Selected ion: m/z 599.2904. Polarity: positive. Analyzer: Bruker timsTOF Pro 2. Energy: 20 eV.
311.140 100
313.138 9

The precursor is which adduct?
[2M+Na]+
Predicted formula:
C13H24N2O3S
Note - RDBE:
3
